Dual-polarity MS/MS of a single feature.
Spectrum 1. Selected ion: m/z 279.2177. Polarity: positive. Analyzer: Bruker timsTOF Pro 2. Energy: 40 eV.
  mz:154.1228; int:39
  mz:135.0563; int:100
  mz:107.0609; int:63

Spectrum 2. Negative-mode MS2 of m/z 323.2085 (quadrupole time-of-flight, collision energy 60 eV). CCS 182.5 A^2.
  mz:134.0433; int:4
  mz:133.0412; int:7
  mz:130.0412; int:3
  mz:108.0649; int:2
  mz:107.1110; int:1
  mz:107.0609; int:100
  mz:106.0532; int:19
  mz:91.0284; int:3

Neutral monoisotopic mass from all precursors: 278.2104 from 279.2177 as [M+H]+; 278.2103 from 323.2085 as [M+HCOO]-.
1. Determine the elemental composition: C15H26N4O
2. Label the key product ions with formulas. from the [M+H]+ precursor, 154.1228 C9H16NO+; 135.0563 C7H7N2O+; 107.0609 C6H7N2+
3. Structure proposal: CC(C)CC(CN(C)C)NC(=O)C1CC1c1c[nH]cn1
